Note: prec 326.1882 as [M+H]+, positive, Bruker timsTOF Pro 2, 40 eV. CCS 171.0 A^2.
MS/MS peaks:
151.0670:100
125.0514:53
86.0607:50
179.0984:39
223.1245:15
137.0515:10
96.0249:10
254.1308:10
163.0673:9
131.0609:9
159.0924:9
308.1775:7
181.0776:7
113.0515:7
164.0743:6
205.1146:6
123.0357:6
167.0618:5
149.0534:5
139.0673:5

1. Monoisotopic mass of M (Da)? 325.1802
2. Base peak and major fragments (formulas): 223.1245 C12H16FN2O+; 179.0984 C10H12FN2+; 151.0670 C8H8FN2+; 125.0514 C6H6FN2+; 86.0607 C4H8NO+
3. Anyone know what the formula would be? C16H24FN3O3
4. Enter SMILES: CN(C)C(=O)COCC1CN(c2ncccc2F)CC(C)(C)O1
